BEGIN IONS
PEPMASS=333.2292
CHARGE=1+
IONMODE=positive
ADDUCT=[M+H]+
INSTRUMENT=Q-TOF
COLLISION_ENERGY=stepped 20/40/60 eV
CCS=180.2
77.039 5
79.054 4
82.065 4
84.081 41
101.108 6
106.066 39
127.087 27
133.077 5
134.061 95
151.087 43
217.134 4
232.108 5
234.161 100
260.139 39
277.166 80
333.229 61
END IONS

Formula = C18H28N4O2
Smiles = c1cc(CC(=O)NC2CCN(C(=O)NC(C)(C)C)CC2)cnc1C
